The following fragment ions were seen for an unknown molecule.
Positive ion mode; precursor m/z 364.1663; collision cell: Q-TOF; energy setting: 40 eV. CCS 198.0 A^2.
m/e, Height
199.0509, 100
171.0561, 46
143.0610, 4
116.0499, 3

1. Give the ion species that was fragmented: [M+H]+
2. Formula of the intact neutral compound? C21H21N3O3
3. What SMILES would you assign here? O(c1cccc(C(=O)Nc2cc(C(C)(C)C)ccc2O)c1)c1cnccn1
